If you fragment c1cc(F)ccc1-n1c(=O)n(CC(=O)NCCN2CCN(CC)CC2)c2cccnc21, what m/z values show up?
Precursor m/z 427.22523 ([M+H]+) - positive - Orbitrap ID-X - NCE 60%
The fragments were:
big peaks | 242.07274 [C13H9FN3O+]
mid-size peaks | 84.08065 [C5H10N+], 115.12295 [C6H15N2+]
small peaks | 72.08064 [C4H10N+], 141.13866 [C8H17N2+], 214.07785 [C12H9FN3+], 313.11014 [C16H14FN4O2+]
